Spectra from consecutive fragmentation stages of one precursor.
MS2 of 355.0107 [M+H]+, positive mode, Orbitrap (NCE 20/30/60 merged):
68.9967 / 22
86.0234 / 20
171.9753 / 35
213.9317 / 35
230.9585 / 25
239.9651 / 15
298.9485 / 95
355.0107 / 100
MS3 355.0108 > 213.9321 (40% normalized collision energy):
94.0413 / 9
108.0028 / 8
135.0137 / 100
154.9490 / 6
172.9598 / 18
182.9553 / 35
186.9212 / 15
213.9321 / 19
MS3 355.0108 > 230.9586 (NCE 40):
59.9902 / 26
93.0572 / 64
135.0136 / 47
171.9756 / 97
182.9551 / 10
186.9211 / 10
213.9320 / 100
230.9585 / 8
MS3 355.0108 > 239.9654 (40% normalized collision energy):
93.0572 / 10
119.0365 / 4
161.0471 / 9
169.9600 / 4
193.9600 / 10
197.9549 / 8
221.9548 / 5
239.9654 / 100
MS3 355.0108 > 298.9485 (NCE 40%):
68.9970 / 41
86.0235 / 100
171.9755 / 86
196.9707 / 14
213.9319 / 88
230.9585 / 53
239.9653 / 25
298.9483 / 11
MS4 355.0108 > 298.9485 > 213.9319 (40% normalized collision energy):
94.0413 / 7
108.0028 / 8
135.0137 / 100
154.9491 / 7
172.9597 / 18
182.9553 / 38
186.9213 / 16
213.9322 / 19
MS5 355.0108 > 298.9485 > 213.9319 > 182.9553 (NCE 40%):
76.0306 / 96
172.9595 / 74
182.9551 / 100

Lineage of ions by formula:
C14H16BrN2O2S+ -(C4H8)-> C10H8BrN2O2S+
{"formula": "C14H15BrN2O2S", "smiles": "CC(C)CSc1nc(O)cc(=O)n1-c1ccc(Br)cc1"}
